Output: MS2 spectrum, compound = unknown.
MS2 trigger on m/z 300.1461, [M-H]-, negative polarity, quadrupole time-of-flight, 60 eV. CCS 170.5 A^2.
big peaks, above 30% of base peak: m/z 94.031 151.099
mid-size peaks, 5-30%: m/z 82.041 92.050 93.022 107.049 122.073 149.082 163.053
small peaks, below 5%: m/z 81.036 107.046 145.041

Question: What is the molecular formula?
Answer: C15H19N5O2
Question: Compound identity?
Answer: 3-[4-(4-ethyl-4H-1,2,4-triazol-3-yl)piperidine-1-carbonyl]pyridin-2-ol
Question: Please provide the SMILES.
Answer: CCn1cnnc1C1CCN(C(=O)c2cccnc2O)CC1
